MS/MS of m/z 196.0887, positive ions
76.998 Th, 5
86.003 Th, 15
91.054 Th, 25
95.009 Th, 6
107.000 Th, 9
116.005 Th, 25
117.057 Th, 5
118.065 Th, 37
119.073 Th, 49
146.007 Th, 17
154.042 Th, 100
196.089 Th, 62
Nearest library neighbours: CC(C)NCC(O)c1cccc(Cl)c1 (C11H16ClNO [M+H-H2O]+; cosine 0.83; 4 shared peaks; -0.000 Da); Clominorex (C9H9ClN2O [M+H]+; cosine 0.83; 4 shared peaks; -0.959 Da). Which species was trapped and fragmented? [M+H-H2O]+. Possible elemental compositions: C11H16ClNO (-0.3 ppm), C10H16NO2P (+0.6 ppm), C9H12FN3O2 (+3.0 ppm); 5 CHNOPSFCl formulas within 5 ppm. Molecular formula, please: C11H16ClNO. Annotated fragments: 154.042 C8H9ClN+, 119.073 C8H9N+, 118.065 C8H8N+, 117.057 C8H7N+, 91.054 C7H7+. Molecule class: Benzene and substituted derivatives / Halobenzenes. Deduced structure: CC(C)NCC(O)c1ccccc1Cl. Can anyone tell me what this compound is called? Clorprenaline. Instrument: Orbitrap ID-X. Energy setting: stepped or merged NCE 20/30/60.
